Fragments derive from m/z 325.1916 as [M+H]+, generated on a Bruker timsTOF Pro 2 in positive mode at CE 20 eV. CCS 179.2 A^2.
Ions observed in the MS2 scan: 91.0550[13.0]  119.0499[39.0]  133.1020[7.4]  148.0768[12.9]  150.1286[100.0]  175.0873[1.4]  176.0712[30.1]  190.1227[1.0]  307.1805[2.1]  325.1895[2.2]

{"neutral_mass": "324.1838", "precursor_ion": "C20H25N2O2+", "formula": "C20H24N2O2", "rdbe": "10", "smiles": "Cc1cccc(C(=O)NCC(=O)NC(C)CCc2ccccc2)c1"}
